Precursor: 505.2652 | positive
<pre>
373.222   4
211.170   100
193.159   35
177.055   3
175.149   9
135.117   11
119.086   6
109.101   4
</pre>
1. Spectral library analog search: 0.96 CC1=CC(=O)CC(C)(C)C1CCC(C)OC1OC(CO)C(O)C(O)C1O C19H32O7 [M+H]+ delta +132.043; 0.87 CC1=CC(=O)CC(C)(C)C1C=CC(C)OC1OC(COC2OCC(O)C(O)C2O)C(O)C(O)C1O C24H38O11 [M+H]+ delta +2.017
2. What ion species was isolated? [M+H]+
3. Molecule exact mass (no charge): 504.2571
4. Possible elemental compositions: C28H38ClF5 (-0.6 ppm), C24H44Cl2F2O4 (-1.1 ppm), C24H40O11 (+1.7 ppm), C25H39ClF6O (-2.9 ppm), C13H33F5N10O5 (+4.7 ppm); 111 CHNOPSFCl formulas within 5 ppm
5. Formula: C24H40O11
6. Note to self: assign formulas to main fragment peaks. 211.170 C13H23O2+, 193.159 C13H21O+, 135.117 C10H15+
7. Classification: Lipids and lipid-like molecules > Fatty Acyls > Fatty acyl glycosides
8. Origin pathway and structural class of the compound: Terpenoids / Apocarotenoids
9. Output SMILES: CC1=CC(=O)CC(C)(C)C1CCC(C)OC1OC(COC2OCC(O)C(O)C2O)C(O)C(O)C1O
10. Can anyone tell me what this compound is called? 2-Cyclohexen-1-one, 3,5,5-trimethyl-4-(3-((6-O-beta-D-xylopyranosyl-beta-D-glucopyranosyl)oxy)butyl)-
11. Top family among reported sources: Celastraceae
12. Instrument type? Orbitrap ID-X
13. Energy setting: 20% (normalized)
